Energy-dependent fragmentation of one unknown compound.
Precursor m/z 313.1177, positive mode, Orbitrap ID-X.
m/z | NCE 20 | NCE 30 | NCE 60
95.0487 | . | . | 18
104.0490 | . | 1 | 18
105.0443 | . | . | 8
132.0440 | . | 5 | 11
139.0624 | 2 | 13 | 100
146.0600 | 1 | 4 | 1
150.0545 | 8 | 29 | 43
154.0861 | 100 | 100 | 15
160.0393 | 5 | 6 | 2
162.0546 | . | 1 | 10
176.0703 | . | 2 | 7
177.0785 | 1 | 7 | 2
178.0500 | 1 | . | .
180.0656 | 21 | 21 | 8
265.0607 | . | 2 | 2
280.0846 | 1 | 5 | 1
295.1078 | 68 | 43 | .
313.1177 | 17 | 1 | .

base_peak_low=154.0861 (C8H12NO2+); base_peak_high=139.0624 (C7H9NO2+)
Which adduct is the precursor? [M+H]+
Fragment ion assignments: 295.1078 C17H15N2O3+; 180.0656 C9H10NO3+; 154.0861 C8H12NO2+; 150.0545 C8H8NO2+; 139.0624 C7H9NO2+; 132.0440 C8H6NO+; 104.0490 C7H6N+; 95.0487 C6H7O+
Top-ranked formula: C17H16N2O4
Putative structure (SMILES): COc1ccc(OC)c(NC(=O)Cc2noc3ccccc23)c1
